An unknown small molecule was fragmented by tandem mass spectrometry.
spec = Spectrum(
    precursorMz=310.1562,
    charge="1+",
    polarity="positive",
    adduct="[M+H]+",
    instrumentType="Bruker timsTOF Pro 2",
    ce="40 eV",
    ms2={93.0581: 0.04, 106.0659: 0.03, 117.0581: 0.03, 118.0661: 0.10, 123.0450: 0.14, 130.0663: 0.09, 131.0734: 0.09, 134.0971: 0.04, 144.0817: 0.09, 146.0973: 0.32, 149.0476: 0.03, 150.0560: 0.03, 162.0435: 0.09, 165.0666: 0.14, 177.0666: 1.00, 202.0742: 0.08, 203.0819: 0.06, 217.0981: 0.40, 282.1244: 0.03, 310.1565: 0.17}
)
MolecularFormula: C18H19N3O2
Translate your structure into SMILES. COc1ccc2oc(N3CCC(Cc4ccncc4)C3)nc2c1
